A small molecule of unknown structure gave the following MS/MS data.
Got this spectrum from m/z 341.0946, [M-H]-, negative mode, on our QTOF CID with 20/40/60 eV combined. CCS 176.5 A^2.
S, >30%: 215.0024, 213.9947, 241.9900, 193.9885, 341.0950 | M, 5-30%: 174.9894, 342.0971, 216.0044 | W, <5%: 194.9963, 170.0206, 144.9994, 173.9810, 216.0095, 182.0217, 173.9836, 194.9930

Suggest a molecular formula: C16H17F3N2OS. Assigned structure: C1(C)CCN(C(=O)CSc2ccc(C#N)c(C(F)(F)F)c2)CC1.
